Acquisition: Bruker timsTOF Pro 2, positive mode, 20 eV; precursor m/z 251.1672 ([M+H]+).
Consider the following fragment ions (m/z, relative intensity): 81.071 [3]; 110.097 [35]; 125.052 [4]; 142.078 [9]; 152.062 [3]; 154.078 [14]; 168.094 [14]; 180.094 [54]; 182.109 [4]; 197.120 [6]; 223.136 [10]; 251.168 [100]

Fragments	180.094 C9H11FN3+; 154.078 C7H9FN3+; 110.097 C7H12N+
Formula	C13H19FN4
Smiles	CCc1ncnc(N2CC(NC3CCC3)C2)c1F
